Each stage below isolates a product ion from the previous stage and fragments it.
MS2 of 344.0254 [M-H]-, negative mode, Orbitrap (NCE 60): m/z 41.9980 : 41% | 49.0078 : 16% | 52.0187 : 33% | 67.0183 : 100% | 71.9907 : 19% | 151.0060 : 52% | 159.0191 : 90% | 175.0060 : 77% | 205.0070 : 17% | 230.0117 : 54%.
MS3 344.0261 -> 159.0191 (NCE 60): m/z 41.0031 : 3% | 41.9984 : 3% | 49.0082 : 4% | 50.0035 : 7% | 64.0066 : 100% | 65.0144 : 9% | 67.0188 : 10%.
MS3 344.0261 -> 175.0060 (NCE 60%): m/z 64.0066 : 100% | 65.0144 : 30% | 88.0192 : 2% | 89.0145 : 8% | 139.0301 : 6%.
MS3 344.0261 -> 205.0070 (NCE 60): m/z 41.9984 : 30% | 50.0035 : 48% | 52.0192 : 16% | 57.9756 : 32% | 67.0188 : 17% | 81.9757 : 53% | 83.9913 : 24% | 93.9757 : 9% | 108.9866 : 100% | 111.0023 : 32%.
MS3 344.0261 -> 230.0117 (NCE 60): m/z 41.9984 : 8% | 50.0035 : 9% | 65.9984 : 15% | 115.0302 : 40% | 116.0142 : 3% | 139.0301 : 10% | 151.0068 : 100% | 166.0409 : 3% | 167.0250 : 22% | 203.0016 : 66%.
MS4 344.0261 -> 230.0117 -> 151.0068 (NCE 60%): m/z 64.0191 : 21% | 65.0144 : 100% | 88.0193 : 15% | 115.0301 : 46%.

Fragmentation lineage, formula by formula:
C16H11ClN3O2S- -(C8H8ClNS)-> C8H3N2O2-
C16H11ClN3O2S- -(C7H7NO2S)-> C9H4ClN2-
C16H11ClN3O2S- -(C7H6ClN)-> C9H5N2O2S-
C16H11ClN3O2S- -(C5H6OS)-> C11H5ClN3O-
What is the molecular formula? C16H12ClN3O2S. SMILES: C(=O)(Nc1c2c(nn1-c1cccc(Cl)c1)CSC2)c1ccco1.
